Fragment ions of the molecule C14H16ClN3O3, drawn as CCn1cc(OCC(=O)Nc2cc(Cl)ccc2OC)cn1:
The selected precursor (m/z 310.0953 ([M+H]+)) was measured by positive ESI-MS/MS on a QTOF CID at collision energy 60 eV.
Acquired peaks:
85.0401:0.110 [C3H5N2O+], 93.0577:0.121 [C6H7N+],
97.0408:0.218 [C4H5N2O+], 104.0500:0.132 [C7H6N+],
106.0658:0.266 [C7H8N+], 113.0729:0.103 [C5H9N2O+],
114.0115:0.854 [C5H5ClN+], 125.0717:0.192 [C6H9N2O+],
127.0190:0.217, 133.0530:0.582,
138.0113:0.251 [C7H5ClN+], 142.0062:0.694 [C6H5ClNO+],
148.0404:0.099 [C8H6NO2+], 154.0066:1.000 [C7H5ClNO+]
